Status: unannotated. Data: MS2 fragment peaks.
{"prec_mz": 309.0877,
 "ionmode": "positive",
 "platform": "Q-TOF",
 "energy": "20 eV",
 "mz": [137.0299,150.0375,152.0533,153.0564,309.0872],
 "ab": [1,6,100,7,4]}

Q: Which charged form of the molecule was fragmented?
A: [M+H]+
Q: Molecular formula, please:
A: C15H14F2N2OS
Q: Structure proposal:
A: C1CC1C(NC(=O)c1cccc(F)c1F)c1nc(C)cs1
